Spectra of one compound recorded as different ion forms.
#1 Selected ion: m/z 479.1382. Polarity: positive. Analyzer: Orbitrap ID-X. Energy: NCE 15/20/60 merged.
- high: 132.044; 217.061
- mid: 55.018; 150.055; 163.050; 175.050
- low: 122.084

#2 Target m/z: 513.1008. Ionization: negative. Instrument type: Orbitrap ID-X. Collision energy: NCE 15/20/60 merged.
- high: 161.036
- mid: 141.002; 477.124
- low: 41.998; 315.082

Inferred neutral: 478.1309 from 479.1382 as [M+H]+; 478.1314 from 513.1008 as [M+Cl]-
Question: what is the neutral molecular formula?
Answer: C24H22N4O5S
Question: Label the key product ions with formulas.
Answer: from the [M+Cl]- precursor, 477.124 C24H21N4O5S-, 161.036 C8H5N2O2-, 141.002 C6H5O2S-
Question: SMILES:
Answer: c1ccc2c(=O)[nH]c(=O)n(CCC(=O)Nc3ccc(C)c(NS(=O)(=O)c4ccccc4)c3)c2c1
